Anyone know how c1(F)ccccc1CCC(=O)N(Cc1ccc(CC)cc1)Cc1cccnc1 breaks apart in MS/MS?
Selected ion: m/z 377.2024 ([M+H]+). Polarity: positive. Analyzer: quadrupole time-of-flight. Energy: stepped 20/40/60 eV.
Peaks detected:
377.203 100
94.066 51
119.087 40
91.055 12
93.059 12
134.097 11
107.061 8
123.062 5
117.071 5
103.055 4
109.045 3
227.155 3
104.062 2
92.050 2
77.039 2
135.056 2
CCS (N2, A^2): 185.4
